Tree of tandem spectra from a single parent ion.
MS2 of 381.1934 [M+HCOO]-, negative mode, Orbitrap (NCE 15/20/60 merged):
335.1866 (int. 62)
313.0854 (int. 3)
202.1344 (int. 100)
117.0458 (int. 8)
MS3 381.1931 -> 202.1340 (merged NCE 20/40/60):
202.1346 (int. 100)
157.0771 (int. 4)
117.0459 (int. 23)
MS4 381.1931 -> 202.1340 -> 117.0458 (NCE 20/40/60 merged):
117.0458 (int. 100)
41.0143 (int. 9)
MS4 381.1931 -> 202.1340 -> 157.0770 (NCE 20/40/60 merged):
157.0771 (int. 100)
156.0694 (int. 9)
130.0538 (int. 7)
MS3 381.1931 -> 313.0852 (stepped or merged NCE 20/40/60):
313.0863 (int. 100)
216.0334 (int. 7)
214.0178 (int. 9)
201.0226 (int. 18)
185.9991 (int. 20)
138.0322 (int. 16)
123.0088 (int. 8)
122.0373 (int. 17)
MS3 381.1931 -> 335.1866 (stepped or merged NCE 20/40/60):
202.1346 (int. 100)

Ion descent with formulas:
C21H25N4O3- -(C9H9NO3)-> C12H16N3- -(C5H11N)-> C7H5N2-
C21H25N4O3- -(C9H9NO3)-> C12H16N3- -(C2H7N)-> C10H9N2-
C21H25N4O3- -(CH2O2)-> C20H23N4O-
Q: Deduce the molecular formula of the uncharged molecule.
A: C20H24N4O
Q: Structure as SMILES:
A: CCC(C)C(NC(=O)NCc1ccccc1)c1nc2ccccc2[nH]1
